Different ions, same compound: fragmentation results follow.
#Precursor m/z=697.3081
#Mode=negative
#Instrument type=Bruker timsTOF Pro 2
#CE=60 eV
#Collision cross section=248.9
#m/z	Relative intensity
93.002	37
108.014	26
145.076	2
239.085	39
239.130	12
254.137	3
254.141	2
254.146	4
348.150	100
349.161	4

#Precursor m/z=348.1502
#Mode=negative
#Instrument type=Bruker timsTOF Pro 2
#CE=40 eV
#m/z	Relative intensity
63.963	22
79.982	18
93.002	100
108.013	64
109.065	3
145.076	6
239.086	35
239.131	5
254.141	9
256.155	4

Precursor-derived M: 349.1577 from 697.3081 as [2M-H]-; 349.1575 from 348.1502 as [M-H]-.
FORMULA	C16H23N5O2S
FRAGMENTS	from the [M-H]- precursor, 239.086 C11H15N2O2S-, 108.013 C2H6NO2S-, 93.002 C2H5O2S-, 79.982 H2NO2S-, 63.963 O2S-
SMILES	CCc1nc(CNc2cccc3c2CCN(S(=O)(=O)CC)C3)n[nH]1
